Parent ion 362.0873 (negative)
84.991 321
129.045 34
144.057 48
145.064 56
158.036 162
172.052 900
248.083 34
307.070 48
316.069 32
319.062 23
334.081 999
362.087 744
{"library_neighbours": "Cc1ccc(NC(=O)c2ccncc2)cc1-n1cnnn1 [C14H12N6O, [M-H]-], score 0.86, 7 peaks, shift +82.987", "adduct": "[M-H]-", "neutral_mass": "363.0943", "candidate_formulas": "C8H14ClF4N9O (-0.1 ppm), C16H12F3N5O2 (+0.7 ppm), C12H19Cl2N7O2 (-8.7 ppm), C19H9N9 (-9.7 ppm); 106 CHNOPSFCl formulas within 10 ppm", "formula": "C16H12F3N5O2", "groups": "amide; benzene ring; trifluoromethyl", "smiles": "Cc1ccc(-n2cnnn2)cc1NC(=O)c1ccc(OC(F)(F)F)cc1", "name": "N-[2-methyl-5-(1H-1,2,3,4-tetrazol-1-yl)phenyl]-4-(trifluoromethoxy)benzamide", "instrument": "Bruker timsTOF Pro 2", "collision_energy": "20/40/60 eV combined", "ccs": "180.5"}
